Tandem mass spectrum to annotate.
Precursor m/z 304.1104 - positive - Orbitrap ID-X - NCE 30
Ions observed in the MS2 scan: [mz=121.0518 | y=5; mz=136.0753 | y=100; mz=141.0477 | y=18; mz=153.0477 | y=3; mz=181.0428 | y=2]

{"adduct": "[M+H]+", "formula": "C15H17N3O2S", "smiles": "COc1ccccc1NCC(=O)NN=Cc1sccc1C"}
